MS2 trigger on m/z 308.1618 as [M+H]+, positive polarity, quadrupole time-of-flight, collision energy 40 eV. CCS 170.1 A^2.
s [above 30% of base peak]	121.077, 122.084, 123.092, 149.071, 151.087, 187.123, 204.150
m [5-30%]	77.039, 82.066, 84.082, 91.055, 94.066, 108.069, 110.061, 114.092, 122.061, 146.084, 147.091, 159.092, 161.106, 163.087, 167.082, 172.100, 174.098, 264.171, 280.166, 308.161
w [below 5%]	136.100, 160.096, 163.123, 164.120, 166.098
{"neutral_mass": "307.1532", "precursor_ion": "C15H22N3O4+", "fragments": "204.150 C12H18N3+, 151.087 C8H11N2O+, 149.071 C8H9N2O+", "formula": "C15H21N3O4", "rdbe": "7", "groups": "carboxylic acid, amide, methoxy, pyrrolidine", "smiles": "CCc1nnc(C)cc1C(=O)N1CCCC1(COC)C(=O)O"}
